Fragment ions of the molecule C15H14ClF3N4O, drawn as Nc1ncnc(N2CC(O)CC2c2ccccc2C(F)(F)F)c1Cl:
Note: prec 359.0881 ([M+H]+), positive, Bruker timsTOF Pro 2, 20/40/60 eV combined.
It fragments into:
- Peak: 95.049 / 4
- Peak: 123.067 / 4
- Peak: 129.010 / 10
- Peak: 130.017 / 5 C4H5ClN3+
- Peak: 143.001 / 5
- Peak: 145.028 / 4
- Peak: 157.028 / 3
- Peak: 158.036 / 14
- Peak: 177.052 / 5
- Peak: 187.039 / 34 C6H8ClN4O+
- Peak: 341.079 / 6 C15H13ClF3N4+
- Peak: 359.089 / 100 C15H15ClF3N4O+
CCS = 174.2
